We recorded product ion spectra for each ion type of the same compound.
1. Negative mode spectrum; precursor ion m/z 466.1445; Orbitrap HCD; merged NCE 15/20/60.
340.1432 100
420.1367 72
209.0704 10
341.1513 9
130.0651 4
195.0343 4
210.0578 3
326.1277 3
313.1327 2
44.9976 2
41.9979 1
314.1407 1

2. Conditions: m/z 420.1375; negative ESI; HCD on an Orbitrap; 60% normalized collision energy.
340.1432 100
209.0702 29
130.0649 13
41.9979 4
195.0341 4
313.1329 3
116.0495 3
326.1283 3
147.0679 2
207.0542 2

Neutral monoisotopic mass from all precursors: 421.1463 from 466.1445 as [M+HCOO]-; 421.1448 from 420.1375 as [M-H]-.
{"formula": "C23H23N3O3S", "fragments": "from the [M+HCOO]- precursor, 420.1367 C23H22N3O3S-", "name": "1-(methylsulfonyl)-N-[4-(pyridin-4-ylmethyl)phenyl]-1,2,3,4-tetrahydroquinoline-6-carboxamide", "smiles": "CS(=O)(=O)N1CCCc2cc(C(=O)Nc3ccc(Cc4ccncc4)cc3)ccc21"}
